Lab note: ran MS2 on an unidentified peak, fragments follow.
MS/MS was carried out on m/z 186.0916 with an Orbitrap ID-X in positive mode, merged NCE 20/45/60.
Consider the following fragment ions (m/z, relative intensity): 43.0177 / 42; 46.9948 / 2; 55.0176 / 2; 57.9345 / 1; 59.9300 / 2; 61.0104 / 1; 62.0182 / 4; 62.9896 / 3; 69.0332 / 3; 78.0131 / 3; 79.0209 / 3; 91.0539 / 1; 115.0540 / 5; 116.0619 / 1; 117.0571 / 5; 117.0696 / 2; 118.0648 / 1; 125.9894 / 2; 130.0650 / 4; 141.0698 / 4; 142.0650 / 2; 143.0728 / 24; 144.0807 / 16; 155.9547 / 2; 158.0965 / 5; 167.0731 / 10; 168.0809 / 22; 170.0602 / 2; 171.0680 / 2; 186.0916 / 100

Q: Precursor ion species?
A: [M+H]+
Q: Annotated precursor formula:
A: C12H12NO+
Q: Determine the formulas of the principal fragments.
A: 168.0809 C12H10N+, 167.0731 C12H9N+, 158.0965 C11H12N+, 144.0807 C10H10N+, 143.0728 C10H9N+, 130.0650 C9H8N+, 117.0571 C8H7N+, 43.0177 C2H3O+
Q: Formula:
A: C12H11NO
Q: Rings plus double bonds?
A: 8
Q: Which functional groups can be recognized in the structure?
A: ketone; benzene ring; indole
Q: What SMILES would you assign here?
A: c1cccc2c(C=CC(C)=O)c[nH]c12
